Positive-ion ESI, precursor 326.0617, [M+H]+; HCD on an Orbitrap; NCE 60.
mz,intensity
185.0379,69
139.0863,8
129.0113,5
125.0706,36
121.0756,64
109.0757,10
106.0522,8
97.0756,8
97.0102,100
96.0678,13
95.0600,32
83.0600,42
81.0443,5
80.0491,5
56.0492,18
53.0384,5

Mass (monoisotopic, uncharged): 325.0555
The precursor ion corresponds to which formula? C13H16N3O3S2+
Write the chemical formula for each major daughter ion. 185.0379 C7H9N2O2S+, 97.0102 C5H5S+, 83.0600 C4H7N2+, 80.0491 C5H6N+, 56.0492 C3H6N+
Annotation, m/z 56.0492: C3H6N+
Which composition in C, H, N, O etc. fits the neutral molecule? C13H15N3O3S2
RDBE: 8
Molecular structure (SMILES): Cn1ccnc1S(=O)(=O)C1CN(C(=O)Cc2ccsc2)C1
